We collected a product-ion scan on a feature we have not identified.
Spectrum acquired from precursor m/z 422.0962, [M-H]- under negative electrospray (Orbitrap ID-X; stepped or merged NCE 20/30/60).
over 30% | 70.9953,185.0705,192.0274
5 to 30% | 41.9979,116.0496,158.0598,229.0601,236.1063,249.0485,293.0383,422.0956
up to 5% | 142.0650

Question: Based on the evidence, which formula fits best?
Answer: C22H18FN3O3S
Question: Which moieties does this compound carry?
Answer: carboxylic acid, amide, benzene ring, indole, thiazole, aryl fluoride
Question: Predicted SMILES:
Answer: Cc1nc(-c2ccc(F)cc2)sc1C(=O)NC(Cc1c[nH]c2ccccc12)C(=O)O
